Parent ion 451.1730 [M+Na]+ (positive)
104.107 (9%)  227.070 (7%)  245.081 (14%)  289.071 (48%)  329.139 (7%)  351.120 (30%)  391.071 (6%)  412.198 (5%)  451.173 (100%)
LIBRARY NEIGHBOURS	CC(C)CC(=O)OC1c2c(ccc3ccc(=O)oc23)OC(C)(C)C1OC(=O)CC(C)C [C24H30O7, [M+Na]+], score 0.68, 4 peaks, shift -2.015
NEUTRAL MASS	428.1835
FORMULA	C24H28O7
FRAGMENTS	351.120 C19H20NaO5+; 329.139 C19H21O5+; 289.071 C15H13O6+; 245.081 C14H13O4+; 227.070 C14H11O3+
GROUPS	ester, benzene ring
SMILES	O(C(=O)C=C(C)C)C1c2c(ccc3ccc(=O)oc23)OC(C)(C)C1OC(=O)CC(C)C
NAME	[8,8-dimethyl-10-(3-methylbut-2-enoyloxy)-2-oxo-9,10-dihydropyrano[2,3-f]chromen-9-yl] 3-methylbutanoate
REPORTED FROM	Glehnia littoralis
INSTRUMENT	Orbitrap ID-X
COLLISION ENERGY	NCE 20
